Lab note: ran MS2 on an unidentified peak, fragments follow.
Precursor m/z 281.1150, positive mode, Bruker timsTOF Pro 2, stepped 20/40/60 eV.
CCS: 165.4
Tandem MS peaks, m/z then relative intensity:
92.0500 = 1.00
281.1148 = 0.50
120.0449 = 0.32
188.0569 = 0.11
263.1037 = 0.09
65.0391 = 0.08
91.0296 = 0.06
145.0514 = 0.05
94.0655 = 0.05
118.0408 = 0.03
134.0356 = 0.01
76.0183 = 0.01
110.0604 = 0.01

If [M+H]+ is correct, the neutral compound is 281.1150 - 1.0073 = 280.1077 Da.
Accurate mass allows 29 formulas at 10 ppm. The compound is C14H12N6O (+1.7 ppm, 12 rings plus double bonds).
Consistent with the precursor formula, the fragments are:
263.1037 C14H11N6+, loss of water (H2O)
188.0569 C8H6N5O+, loss of C6H7N
145.0514 C7H5N4+, loss of C7H8N2O
120.0449 C7H6NO+, loss of C7H7N5
94.0655 C6H8N+, loss of C8H5N5O
92.0500 C6H6N+, loss of C8H7N5O
91.0296 C5H3N2+, loss of C9H10N4O
Candidate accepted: Cc1cccc(C(=O)Nc2ccc(-n3cncn3)cn2)n1, C14H12N6O.
